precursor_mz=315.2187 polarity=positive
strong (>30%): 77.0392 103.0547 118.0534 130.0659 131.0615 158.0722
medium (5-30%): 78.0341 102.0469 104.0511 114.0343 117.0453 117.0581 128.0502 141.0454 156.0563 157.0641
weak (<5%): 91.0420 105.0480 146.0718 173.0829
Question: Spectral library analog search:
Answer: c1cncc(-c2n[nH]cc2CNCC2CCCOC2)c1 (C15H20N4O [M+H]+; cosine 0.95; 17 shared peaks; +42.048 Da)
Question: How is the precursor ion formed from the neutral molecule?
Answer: [M+H]+
Question: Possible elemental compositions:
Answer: C10H28ClFN8 (+1.5 ppm), C18H26N4O (+2.4 ppm), C8H24F2N10O (+3.7 ppm), C12H28F2N4O3 (-4.8 ppm), C15H30N4OS (-8.3 ppm); 13 CHNOPSFCl formulas within 10 ppm
Question: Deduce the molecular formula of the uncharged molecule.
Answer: C18H26N4O
Question: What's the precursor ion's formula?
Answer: C18H27N4O+
Question: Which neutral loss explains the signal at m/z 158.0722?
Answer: C9H19NO
Question: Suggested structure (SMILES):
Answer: CC(C)(C)C1OCCC1CNCc1c[nH]nc1-c1cccnc1
Question: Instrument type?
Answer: Bruker timsTOF Pro 2
Question: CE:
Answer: 60 eV
Question: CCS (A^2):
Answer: 174.2
